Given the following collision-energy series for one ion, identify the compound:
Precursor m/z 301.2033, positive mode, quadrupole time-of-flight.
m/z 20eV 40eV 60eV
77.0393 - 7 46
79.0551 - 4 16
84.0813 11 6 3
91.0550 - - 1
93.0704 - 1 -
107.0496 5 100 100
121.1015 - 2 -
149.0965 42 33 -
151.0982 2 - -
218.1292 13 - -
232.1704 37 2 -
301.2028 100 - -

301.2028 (C17H25N4O+) rules the low-energy spectrum, and 107.0496 (C7H7O+) rules the high-energy one.
How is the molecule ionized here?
[M+H]+
Which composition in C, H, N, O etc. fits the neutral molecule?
C17H24N4O
SMILES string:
CC(C)Oc1cccc(CN2CCCC2Cn2cncn2)c1
Name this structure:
1-[(1-{[3-(propan-2-yloxy)phenyl]methyl}pyrrolidin-2-yl)methyl]-1H-1,2,4-triazole
